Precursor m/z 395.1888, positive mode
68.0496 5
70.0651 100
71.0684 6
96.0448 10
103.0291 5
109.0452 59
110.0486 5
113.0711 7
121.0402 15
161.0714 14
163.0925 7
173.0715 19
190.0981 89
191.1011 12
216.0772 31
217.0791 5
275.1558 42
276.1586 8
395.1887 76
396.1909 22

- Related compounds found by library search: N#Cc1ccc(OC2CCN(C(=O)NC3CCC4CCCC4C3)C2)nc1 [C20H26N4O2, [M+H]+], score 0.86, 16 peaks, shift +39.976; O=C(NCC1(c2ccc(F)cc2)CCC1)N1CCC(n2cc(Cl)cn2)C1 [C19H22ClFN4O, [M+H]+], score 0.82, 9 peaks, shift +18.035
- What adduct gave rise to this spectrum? [M+H]+
- Mass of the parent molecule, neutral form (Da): 394.1805
- Candidate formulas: C10H26F3N8O3P (-0.6 ppm), C22H23FN4O2 (+2.6 ppm), C11H23FN10O5 (-5.5 ppm), C19H33ClFO3P (-6.3 ppm), C20H31N2O2PS (-7.3 ppm); 97 CHNOPSFCl formulas within 10 ppm
- So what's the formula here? C22H23FN4O2
- Top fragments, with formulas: 275.1558 C16H20FN2O+, 216.0772 C11H10N3O2+, 173.0715 C10H9N2O+, 109.0452 C7H6F+, 70.0651 C4H8N+
- Functional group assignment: nitrile, urea, benzene ring, pyridine, pyrrolidine, aryl fluoride
- Canonical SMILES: N#Cc1ccc(OC2CCN(C(=O)NCC3(c4ccccc4F)CCC3)C2)nc1
- Which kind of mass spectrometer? Bruker timsTOF Pro 2
- Which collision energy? 20/40/60 eV combined
- CCS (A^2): 194.8
